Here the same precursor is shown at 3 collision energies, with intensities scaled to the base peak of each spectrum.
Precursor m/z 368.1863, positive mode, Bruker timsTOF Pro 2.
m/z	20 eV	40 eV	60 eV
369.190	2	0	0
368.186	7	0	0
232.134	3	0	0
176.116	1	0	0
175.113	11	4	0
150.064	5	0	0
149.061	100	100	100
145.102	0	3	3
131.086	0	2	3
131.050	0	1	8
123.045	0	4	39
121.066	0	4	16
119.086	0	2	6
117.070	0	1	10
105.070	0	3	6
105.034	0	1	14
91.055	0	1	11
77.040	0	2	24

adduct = [M+H]+
fragments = 175.113 C12H15O+; 149.061 C9H9O2+; 123.045 C7H7O2+; 121.066 C8H9O+; 105.034 C7H5O+; 91.055 C7H7+; 77.040 C6H5+
formula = C22H25NO4
smiles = Cc1ccc(C2(C(=O)NCc3ccc4c(c3)OCCO4)CCOCC2)cc1
